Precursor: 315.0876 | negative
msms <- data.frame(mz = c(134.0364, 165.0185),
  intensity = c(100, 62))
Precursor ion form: [M-H]-. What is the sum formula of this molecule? C17H16O6. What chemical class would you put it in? Phenylpropanoids and polyketides / Flavonoids. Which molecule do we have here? Persicogenin. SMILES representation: COc1cc(O)c2c(c1)OC(c1ccc(OC)c(O)c1)CC2=O. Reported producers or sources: Prunus persica, Chromolaena odorata, Chromolaena farinosa. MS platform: Orbitrap ID-X. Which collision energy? 45% (normalized).
